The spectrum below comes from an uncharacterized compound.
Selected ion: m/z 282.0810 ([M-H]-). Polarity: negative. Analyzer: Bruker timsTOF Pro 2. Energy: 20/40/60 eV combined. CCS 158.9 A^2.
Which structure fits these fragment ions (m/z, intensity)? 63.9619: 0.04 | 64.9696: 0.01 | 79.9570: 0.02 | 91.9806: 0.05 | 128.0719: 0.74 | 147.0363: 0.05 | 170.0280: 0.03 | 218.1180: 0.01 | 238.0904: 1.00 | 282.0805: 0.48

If [M-H]- is correct, the neutral compound is 282.0810 + 1.0073 = 283.0883 Da.
26 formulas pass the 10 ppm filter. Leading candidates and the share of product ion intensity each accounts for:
C13H17NO4S +1.6 ppm, 100%
C10H18FNO5S -2.5 ppm, 99%
C7H18N5O3PS +5.2 ppm, 100%
Equal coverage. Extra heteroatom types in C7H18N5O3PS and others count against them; C13H17NO4S stands (+1.6 ppm, RDBE 6).
Main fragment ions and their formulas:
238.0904 C12H16NO2S-, loss of carbon dioxide (CO2)
147.0363 C5H9NO2S-, loss of C8H7O2
128.0719 C6H10NO2-, loss of C7H6O2S
91.9806 CH2NO2S-, loss of C12H14O2
63.9619 O2S-, loss of C13H16NO2
Give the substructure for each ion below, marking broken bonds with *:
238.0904 *C1CCCN(S(=O)(=O)Cc2ccccc2)C1
147.0363 *C1CCCN(S(*)(=O)=O)C1
128.0719 *N1CCCC(C(=O)O)C1
We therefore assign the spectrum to N1(S(=O)(=O)Cc2ccccc2)CCCC(C(=O)O)C1, a compound of formula C13H17NO4S.
